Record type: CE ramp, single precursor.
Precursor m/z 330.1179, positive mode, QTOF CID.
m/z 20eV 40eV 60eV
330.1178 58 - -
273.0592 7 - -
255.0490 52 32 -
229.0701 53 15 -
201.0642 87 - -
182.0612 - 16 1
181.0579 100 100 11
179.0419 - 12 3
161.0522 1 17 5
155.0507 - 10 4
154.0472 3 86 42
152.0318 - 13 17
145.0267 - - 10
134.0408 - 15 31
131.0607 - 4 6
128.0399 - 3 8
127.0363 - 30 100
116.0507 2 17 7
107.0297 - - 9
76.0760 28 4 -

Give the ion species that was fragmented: [M+H]+. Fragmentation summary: 255.0490 C10H6F3N4O+, 229.0701 C9H8F3N4+, 179.0419 C9H5F2N2+, 145.0267 C7H4F3+, 76.0760 C3H10NO+. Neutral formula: C13H14F3N5O2. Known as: 3-(1-hydroxypropan-2-yl)-1-{1-[2-(trifluoromethyl)phenyl]-1H-1,2,3-triazol-4-yl}urea. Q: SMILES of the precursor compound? CC(CO)NC(=O)Nc1cn(-c2ccccc2C(F)(F)F)nn1.
